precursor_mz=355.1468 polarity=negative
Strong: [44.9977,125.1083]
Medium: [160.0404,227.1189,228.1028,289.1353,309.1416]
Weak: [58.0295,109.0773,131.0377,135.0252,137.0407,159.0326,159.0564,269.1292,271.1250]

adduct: [M+HCOO]-
formula: C16H20F2N2O2
smiles: CC(=O)NC(CC(=O)NC1CCCC1)c1c(F)cccc1F
instrument: Orbitrap ID-X, MSn scans merged into one pseudo-MS2
collision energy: stepped or merged NCE 15/20/40/60
